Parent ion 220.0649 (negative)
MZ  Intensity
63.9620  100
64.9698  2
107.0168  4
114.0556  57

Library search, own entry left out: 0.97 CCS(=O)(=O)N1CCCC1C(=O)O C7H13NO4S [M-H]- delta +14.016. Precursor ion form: [M-H]-. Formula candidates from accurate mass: C8H15NO4S (0.0 ppm), C6H9F2N5O2 (-1.2 ppm), C7H13FN3O2P (-3.5 ppm); 6 CHNOPSFCl formulas within 5 ppm. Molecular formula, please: C8H15NO4S. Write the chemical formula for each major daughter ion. 114.0556 C5H8NO2-; 107.0168 C3H7O2S-; 63.9620 O2S-. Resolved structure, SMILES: CCCS(=O)(=O)N1CCCC1C(=O)O. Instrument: Orbitrap ID-X. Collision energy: NCE 60.
